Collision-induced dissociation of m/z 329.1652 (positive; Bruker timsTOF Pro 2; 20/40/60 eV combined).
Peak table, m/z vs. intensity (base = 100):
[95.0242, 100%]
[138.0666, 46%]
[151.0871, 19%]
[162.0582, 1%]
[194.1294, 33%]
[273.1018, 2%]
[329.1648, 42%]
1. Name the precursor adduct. [M+H]+
2. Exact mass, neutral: 328.1569
3. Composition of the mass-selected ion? C14H25N4O3S+
4. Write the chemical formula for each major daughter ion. 194.1294 C10H16N3O+; 138.0666 C6H8N3O+; 95.0242 C4H3N2O+
5. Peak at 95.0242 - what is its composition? C4H3N2O+
6. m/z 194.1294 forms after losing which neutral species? C4H9NO2S
7. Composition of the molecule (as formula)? C14H24N4O3S
8. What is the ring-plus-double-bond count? 5
9. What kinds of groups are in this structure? amide, tertiary amine, pyrazole
10. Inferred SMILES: CC(C)(C)n1cc(C(=O)NCCN2CCS(=O)(=O)CC2)cn1
11. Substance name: 1-tert-butyl-N-[2-(1,1-dioxo-1lambda6-thiomorpholin-4-yl)ethyl]-1H-pyrazole-4-carboxamide
